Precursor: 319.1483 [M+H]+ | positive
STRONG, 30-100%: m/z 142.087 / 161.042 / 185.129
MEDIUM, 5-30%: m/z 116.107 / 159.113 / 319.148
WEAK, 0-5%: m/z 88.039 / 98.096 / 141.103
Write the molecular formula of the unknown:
C17H22N2O2S
Major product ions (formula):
185.129 C9H17N2O2+, 161.042 C10H9S+, 159.113 C7H15N2O2+, 142.087 C7H12NO2+, 116.107 C6H14NO+
Any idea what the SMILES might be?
CC(NC(=O)N1CCCC(CO)C1)c1csc2ccccc12
So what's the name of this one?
N-[1-(1-benzothiophen-3-yl)ethyl]-3-(hydroxymethyl)piperidine-1-carboxamide
Instrument:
Bruker timsTOF Pro 2
Collision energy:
20 eV
Collision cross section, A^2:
170.6
